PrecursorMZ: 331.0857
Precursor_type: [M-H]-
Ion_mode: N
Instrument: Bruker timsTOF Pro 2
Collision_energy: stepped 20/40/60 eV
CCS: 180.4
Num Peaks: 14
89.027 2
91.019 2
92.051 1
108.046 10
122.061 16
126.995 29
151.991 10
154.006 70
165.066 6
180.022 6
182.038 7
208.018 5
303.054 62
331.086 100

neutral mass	332.0928
candidate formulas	C17H17ClN2O3 (+0.6 ppm), C13H18FN2O5P (-2.3 ppm), C12H18Cl2N6O (+3.2 ppm), C13H15F3N4OS (+3.3 ppm), C23H12N2O (-6.0 ppm); 79 CHNOPSFCl formulas within 10 ppm
formula	C17H17ClN2O3
precursor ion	C17H16ClN2O3-
fragments	303.054 C15H12ClN2O3-; 154.006 C7H5ClNO-; 126.995 C6H4ClO-; 122.061 C7H8NO-; 108.046 C6H6NO-
neutral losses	C2H4 (ethylene) to 303.054
rdbe	10
smiles	c12c(Cl)cccc1C(NC(=O)Cn1cccc(C)c1=O)CCO2
